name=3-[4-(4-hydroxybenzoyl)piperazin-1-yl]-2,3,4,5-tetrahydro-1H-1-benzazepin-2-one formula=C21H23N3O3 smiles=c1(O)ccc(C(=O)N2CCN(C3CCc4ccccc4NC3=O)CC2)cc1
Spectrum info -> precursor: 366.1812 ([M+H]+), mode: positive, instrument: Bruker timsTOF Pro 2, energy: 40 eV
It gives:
mz: 87.0917 93.0337 106.0652 121.0288 132.0813 160.0750 190.0861 246.1608
intensity: 22 7 4 100 44 3 2 37
annotation: [C4H11N2+] [C6H5O+] [C7H8N+] [C7H5O2+] [C9H10N+] [C10H10NO+] [C11H12NO2+] [C14H20N3O+]
